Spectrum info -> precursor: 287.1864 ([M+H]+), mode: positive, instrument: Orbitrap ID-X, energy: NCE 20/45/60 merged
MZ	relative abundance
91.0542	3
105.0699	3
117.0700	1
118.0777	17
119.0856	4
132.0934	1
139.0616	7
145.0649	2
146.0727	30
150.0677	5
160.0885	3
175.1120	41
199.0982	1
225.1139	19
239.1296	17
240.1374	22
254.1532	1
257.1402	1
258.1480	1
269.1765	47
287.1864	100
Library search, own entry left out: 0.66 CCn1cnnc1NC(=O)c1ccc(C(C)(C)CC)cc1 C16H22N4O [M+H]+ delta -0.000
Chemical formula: C16H22N4O
Can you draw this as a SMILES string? CCC(C)(C)c1ccc(C(=O)Nc2nc(C)n(C)n2)cc1
Assigned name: N-(1,5-dimethyl-1H-1,2,4-triazol-3-yl)-4-(2-methylbutan-2-yl)benzamide
